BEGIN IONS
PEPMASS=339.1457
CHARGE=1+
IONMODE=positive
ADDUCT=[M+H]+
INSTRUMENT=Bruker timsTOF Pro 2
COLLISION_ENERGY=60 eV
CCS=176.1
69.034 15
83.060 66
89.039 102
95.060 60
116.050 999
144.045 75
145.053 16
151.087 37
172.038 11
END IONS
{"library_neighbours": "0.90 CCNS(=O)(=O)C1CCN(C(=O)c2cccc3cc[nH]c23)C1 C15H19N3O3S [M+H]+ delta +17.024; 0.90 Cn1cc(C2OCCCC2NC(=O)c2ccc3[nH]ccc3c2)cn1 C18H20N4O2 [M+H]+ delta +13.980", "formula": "C18H18N4O3", "fragments": "144.045 C9H6NO+; 116.050 C8H6N+; 83.060 C4H7N2+", "groups": "amide, benzene ring, pyridine, pyrazole", "smiles": "Cn1nccc1C1OCCC1NC(=O)c1cc(O)nc2ccccc12"}
